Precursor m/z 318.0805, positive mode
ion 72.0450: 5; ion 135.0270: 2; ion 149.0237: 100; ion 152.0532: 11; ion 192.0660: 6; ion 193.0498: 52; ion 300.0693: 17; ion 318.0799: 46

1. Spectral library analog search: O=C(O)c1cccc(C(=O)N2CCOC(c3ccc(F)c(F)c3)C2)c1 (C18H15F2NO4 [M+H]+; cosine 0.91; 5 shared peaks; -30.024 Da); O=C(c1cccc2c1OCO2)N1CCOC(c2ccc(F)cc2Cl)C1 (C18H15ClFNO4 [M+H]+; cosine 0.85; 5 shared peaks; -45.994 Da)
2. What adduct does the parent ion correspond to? [M+H]+
3. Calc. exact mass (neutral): 317.0722
4. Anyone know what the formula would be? C16H15NO4S
5. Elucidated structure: O=C(O)c1cccc(C(=O)N2CCOC(c3ccsc3)C2)c1
6. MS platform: Bruker timsTOF Pro 2
7. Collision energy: 20 eV
8. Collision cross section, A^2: 175.4
